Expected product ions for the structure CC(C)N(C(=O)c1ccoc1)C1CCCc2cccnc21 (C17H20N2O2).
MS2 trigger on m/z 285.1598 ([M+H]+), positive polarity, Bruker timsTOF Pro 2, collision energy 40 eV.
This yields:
productMz = [95.013, 112.040, 115.055, 117.057, 130.066, 132.081, 154.086]
ab = [0.09, 0.07, 0.03, 0.38, 0.11, 1.00, 0.02]
assignment = ["C5H3O2+", "C5H6NO2+", "C9H7+", "C8H7N+", "C9H8N+", "C9H10N+", "C8H12NO2+"]
CCS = 163.9
